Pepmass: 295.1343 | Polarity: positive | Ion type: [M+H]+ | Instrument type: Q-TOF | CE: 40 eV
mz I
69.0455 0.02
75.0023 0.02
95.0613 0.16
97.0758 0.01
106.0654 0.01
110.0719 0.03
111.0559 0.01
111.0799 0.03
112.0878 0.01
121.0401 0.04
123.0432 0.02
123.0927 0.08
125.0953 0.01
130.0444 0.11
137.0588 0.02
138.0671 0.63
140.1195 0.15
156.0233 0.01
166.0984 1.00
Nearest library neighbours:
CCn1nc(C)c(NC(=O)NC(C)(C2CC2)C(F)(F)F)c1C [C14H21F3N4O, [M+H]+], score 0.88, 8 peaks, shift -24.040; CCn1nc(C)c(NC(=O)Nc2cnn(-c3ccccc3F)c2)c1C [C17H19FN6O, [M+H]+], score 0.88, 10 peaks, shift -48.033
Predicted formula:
C12H18N6OS
Equivalents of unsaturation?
7
Structural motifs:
urea; pyrazole
Write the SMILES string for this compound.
CCc1nnc(NC(=O)Nc2c(C)nn(CC)c2C)s1
What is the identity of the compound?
3-(5-ethyl-1,3,4-thiadiazol-2-yl)-1-(1-ethyl-3,5-dimethyl-1H-pyrazol-4-yl)urea
